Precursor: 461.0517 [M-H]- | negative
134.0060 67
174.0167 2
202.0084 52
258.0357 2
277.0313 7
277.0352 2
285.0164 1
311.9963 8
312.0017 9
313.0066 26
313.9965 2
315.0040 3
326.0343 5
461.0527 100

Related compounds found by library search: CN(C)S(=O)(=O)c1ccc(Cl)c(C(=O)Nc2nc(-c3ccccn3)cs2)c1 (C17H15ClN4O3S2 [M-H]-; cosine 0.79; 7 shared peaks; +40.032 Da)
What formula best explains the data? C20H19ClN4O3S2
Identify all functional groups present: amide, sulfonamide, benzene ring, pyridine, piperidine, thiazole, aryl chloride
SMILES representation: O=C(Nc1nc(-c2ccccn2)cs1)c1cc(S(=O)(=O)N2CCCCC2)ccc1Cl
What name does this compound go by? 2-chloro-5-(piperidine-1-sulfonyl)-N-[4-(pyridin-2-yl)-1,3-thiazol-2-yl]benzamide
Which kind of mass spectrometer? Bruker timsTOF Pro 2
CE: 40 eV
CCS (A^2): 208.2
